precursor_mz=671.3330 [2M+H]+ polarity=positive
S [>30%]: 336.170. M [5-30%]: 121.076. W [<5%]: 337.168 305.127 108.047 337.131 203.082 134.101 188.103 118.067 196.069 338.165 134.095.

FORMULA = C20H21N3O2
GROUPS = amide, lactam, benzene ring, pyridine
SMILES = Cc1ccc2c(c1)N(C(=O)C1CC(=O)N(C)C1c1cccnc1)CC2
NAME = 1-methyl-4-(6-methyl-2,3-dihydro-1H-indole-1-carbonyl)-5-(pyridin-3-yl)pyrrolidin-2-one
INSTRUMENT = Bruker timsTOF Pro 2
COLLISION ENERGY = stepped 20/40/60 eV
CCS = 249.8
